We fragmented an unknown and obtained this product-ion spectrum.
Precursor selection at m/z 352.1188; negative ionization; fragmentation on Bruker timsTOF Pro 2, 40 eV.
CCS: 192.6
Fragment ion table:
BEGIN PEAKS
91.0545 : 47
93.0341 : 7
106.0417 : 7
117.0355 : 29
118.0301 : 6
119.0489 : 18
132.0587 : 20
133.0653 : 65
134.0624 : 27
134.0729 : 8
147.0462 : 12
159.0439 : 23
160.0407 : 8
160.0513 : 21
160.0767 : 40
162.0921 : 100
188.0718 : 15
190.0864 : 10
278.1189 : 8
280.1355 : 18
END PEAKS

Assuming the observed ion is [M-H]-, M is 352.1188 + 1.0073 = 353.1261 Da.
Mass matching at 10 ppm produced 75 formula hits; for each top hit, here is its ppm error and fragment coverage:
C20H19NO5 -0.7 ppm, 100%
C15H20ClN5O3 +1.7 ppm, 100%
C14H20N5O4P +2.2 ppm, 100%
C13H19N7O3S -2.6 ppm, 100%
C13H16FN7O4 +3.7 ppm, 100%
Coverage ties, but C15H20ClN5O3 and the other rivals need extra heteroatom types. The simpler C20H19NO5 is right (-0.7 ppm; RDBE 12).
Subformula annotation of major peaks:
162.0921 C10H12NO-, loss of C10H6O4
160.0767 C10H10NO-, loss of C10H8O4
160.0513 C10H8O2-, loss of C10H10NO3
159.0439 C10H7O2-, loss of C10H11NO3
134.0624 C8H8NO-, loss of C12H10O4
133.0653 C9H9O-, loss of C11H9NO4
132.0587 C9H8O-, loss of C11H10NO4
117.0355 C8H5O-, loss of C12H13NO4
91.0545 C7H7-, loss of C13H11NO5
Structure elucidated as C(=O)(O)c1cccc(CC(=O)N2CCCC2c2ccc3c(c2)OCO3)c1; its formula is C20H19NO5.
